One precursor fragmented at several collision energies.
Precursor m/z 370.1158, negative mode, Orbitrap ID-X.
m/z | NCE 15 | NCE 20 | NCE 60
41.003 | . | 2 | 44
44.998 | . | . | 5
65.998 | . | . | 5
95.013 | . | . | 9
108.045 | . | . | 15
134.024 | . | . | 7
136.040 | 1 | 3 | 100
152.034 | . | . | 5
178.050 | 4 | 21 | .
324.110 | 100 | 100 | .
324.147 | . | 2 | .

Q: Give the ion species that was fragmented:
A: [M+HCOO]-
Q: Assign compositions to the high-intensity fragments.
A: 324.110 C16H14N5O3-, 108.045 C6H6NO-, 41.003 C2HO-
Q: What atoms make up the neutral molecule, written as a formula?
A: C16H15N5O3
Q: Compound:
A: N-(2H-1,3-BENZODIOXOL-5-YL)-3-({IMIDAZO[1,2-A]PYRAZIN-3-YL}AMINO)PROPANAMIDE
Q: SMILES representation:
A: O=C(CCNc1cnc2cnccn12)Nc1ccc2c(c1)OCO2
